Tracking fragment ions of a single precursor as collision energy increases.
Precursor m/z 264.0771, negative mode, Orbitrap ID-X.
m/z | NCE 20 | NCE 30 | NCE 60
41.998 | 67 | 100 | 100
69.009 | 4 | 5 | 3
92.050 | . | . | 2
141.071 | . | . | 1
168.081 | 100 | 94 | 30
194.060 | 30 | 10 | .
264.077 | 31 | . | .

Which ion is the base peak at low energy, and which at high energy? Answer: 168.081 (C12H10N-) and 41.998 (CNO-), respectively.
Adduct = [M-H]-
Fragments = 194.060 C13H8NO-, 168.081 C12H10N-, 41.998 CNO-
Formula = C15H11N3O2
Smiles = N#CC(=NO)C(=O)Nc1ccc(-c2ccccc2)cc1
Name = DHODH-IN-11
